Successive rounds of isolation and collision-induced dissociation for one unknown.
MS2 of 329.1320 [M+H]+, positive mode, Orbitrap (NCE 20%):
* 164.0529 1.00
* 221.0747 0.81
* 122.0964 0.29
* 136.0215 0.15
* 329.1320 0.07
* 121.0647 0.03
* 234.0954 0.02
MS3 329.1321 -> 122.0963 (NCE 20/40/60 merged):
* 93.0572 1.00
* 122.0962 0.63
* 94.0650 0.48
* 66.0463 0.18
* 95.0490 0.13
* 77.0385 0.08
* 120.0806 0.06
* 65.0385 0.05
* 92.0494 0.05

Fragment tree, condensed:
C18H21N2O2S+ -(C10H9NO2S)-> C8H12N+
1. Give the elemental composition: C18H20N2O2S
2. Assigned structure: CCN(C(=S)NC(=O)COc1ccc(C)cc1)c1ccccc1
